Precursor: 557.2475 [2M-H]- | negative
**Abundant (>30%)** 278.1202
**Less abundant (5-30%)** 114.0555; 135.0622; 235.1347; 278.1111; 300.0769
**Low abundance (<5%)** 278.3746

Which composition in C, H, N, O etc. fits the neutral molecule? C15H18FNO3
Peak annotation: 278.1202 C15H17FNO3-; 114.0555 C5H8NO2-
From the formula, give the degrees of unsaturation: 7
Translate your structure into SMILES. CC(CC(=O)NC1CC(C(=O)O)C1)c1ccc(F)cc1
Which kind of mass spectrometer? Bruker timsTOF Pro 2
CE: stepped 20/40/60 eV
CCS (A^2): 239.6
